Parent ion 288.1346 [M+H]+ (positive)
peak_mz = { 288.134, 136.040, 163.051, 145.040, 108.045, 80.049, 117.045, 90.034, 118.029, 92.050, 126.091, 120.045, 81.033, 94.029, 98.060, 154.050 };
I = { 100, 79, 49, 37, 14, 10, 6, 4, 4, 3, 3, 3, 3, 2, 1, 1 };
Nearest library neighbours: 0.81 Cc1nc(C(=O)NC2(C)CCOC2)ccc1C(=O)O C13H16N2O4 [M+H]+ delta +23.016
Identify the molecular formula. C15H17N3O3
Peak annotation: 163.051 C8H7N2O2+; 145.040 C8H5N2O+; 136.040 C7H6NO2+; 108.045 C6H6NO+; 80.049 C5H6N+
Unsaturation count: 9
Proposed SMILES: CCN1CC(COC(=O)c2ccn3cncc3c2)CC1=O
Instrument: Bruker timsTOF Pro 2
Which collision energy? 20/40/60 eV combined
Collision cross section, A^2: 168.0
